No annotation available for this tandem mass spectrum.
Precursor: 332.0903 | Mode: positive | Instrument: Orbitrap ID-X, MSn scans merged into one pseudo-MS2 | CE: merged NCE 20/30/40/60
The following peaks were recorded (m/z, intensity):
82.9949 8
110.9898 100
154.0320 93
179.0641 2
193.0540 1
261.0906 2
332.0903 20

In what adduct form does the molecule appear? [M+H]+
Which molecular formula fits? C15H14ClN5O2
Count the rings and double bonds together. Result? 11
Detected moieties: aniline nitrogen; benzene ring; imidazole; pyrimidine; aryl chloride
Predicted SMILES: Cc1c(Cl)cccc1N1CCn2c1nc1c2c(=O)[nH]c(=O)n1C
